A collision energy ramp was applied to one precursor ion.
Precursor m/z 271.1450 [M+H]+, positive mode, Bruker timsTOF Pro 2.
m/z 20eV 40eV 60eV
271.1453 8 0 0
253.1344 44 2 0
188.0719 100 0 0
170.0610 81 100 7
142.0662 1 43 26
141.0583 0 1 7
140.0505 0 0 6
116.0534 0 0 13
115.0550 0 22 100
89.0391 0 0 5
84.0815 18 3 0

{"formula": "C16H18N2O2", "smiles": "Cc1ccc2cccc(C(=O)N3CCCC3CO)c2n1"}
